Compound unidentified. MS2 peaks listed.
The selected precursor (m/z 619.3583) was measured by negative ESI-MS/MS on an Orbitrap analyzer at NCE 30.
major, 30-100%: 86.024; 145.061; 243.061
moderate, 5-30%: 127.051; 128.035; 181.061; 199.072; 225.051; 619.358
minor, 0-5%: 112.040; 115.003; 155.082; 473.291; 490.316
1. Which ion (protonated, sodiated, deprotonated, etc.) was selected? [M-H]-
2. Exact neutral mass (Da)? 620.3673
3. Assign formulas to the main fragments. 243.061 C9H11N2O6-; 225.051 C9H9N2O5-; 199.072 C8H11N2O4-; 181.061 C8H9N2O3-; 145.061 C5H9N2O3-; 128.035 C5H6NO3-; 127.051 C5H7N2O2-; 86.024 C3H4NO2-
4. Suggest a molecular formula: C33H52N2O9
5. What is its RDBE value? 9
6. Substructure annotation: carboxylic acid; ester; amide; primary amine; steroid-type tetracycle
7. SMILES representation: C(CC(C)C1CCC2C3CCC4CC(OC(=O)C(CC(=O)O)NC(=O)CCC(N)C(=O)O)CCC4(C)C3CCC12C)C(=O)O
8. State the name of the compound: GSTO-IN-2
